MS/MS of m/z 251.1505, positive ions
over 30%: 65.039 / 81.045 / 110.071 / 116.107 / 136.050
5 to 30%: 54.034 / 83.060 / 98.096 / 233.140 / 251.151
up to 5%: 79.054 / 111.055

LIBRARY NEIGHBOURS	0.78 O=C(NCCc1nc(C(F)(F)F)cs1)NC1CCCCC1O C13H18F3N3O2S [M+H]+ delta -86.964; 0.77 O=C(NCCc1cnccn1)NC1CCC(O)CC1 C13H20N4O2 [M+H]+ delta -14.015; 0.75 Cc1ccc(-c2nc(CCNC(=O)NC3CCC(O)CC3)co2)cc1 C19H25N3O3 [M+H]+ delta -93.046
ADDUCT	[M+H]+
NEUTRAL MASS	250.1430
FORMULA	C12H18N4O2
FRAGMENTS	136.050 C6H6N3O+; 116.107 C6H14NO+; 110.071 C5H8N3+; 81.045 C4H5N2+; 65.039 C5H5+
SMILES	O=C(NCCC1(O)CCC1)NCc1cccnn1
INSTRUMENT	Orbitrap ID-X, MSn scans merged into one pseudo-MS2
COLLISION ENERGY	stepped or merged NCE 15/20/40/60
